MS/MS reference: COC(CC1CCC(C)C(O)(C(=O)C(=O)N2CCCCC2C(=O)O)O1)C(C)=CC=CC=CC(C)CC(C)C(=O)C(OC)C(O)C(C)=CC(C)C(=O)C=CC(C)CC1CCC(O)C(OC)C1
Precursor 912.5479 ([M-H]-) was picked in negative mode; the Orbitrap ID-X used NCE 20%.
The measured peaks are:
261.1848 (331), 321.2057 (545), 590.3317 (711), 912.5444 (999)
